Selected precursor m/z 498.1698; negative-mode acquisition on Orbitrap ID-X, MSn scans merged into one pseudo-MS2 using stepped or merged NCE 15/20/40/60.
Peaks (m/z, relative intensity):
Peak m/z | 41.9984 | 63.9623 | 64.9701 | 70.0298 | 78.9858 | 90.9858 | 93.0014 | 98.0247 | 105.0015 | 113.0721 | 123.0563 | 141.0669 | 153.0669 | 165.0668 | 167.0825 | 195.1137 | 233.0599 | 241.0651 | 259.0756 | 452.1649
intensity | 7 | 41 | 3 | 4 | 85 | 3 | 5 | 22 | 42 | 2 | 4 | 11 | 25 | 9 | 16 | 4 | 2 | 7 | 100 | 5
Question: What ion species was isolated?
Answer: [M+HCOO]-
Question: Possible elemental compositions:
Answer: C21H25F2N3O6 (+1.0 ppm), C24H27N3O4S (-1.4 ppm), C30H22F3N (+2.6 ppm); 111 CHNOPSFCl formulas within 5 ppm
Question: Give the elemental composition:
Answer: C24H27N3O4S
Question: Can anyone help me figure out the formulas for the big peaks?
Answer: 259.0756 C10H15N2O4S-; 105.0015 C3H5O2S-; 78.9858 CH3O2S-
Question: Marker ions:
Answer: 41.9984 = cyanate
Question: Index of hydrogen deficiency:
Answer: 13
Question: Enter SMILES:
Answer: O=C(NCCN1CCS(=O)(=O)CC1)C1CC(=O)N(c2ccc3c(c2)Cc2ccccc2-3)C1
